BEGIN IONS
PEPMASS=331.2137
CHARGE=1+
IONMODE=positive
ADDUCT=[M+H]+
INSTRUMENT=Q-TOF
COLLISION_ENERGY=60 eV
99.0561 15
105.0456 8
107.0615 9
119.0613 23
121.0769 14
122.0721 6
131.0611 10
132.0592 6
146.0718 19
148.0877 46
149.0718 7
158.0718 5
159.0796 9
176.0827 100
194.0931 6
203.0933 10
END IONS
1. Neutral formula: C18H26N4O2
2. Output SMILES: CCCC1CCCCN1C(=O)c1cc(N2CCNC(=O)C2)ccn1
